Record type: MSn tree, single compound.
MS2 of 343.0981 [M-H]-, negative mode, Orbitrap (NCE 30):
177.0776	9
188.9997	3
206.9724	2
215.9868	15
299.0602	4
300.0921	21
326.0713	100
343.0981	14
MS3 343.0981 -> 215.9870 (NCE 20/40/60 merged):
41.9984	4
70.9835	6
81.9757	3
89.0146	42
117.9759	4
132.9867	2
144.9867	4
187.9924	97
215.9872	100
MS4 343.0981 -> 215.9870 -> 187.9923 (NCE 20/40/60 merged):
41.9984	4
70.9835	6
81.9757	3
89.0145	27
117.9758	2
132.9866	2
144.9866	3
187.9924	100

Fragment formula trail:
C15H15N6O2S- -(C6H13N3)-> C9H2N3O2S- -(CO)-> C8H2N3OS-
FORMULA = C15H16N6O2S
SMILES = c1(-c2csc(NC(=O)c3cc(C)nn3CC)n2)c[nH]c(C(N)=O)c1
NAME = N-[4-(5-carbamoyl-1H-pyrrol-3-yl)-1,3-thiazol-2-yl]-1-ethyl-3-methyl-1H-pyrazole-5-carboxamide
